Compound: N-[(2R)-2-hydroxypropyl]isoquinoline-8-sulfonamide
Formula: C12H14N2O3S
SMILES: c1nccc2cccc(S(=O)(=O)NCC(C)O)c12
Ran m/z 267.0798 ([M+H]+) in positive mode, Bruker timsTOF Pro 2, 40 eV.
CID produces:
m/e;Intensity
101.039;34
102.046;24
128.050;385
129.058;999
146.060;37
156.064;34
209.038;79
